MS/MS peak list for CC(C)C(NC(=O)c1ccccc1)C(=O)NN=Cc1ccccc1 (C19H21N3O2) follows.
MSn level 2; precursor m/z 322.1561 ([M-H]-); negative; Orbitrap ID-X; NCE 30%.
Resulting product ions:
major: 119.061 [C7H7N2-], 202.087 [C12H12NO2-] | moderate: 219.113 [C12H15N2O2-], 322.155 [C19H20N3O2-], 91.055 | minor: 41.998 [CNO-]
